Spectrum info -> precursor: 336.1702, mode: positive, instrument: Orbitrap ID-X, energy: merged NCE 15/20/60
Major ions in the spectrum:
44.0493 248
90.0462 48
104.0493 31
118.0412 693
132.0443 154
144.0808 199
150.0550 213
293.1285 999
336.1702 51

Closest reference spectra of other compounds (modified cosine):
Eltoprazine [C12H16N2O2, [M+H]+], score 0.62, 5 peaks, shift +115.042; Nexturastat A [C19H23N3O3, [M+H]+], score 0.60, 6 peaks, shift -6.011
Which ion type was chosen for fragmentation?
[M+H]+
Formulas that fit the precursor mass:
C20H21N3O2 (-1.4 ppm), C13H26F4NO2P (-2.4 ppm), C15H24F3N3S (-4.1 ppm); 18 CHNOPSFCl formulas within 5 ppm
Formula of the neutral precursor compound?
C20H21N3O2
Precursor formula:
C20H22N3O2+
How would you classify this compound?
Organoheterocyclic compounds > Indoles and derivatives > N-alkylindoles
Putative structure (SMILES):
CN1CCc2c(c3ccccc3n2Cc2ccc(C(=O)NO)cc2)C1
Name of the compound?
Tubastatin A
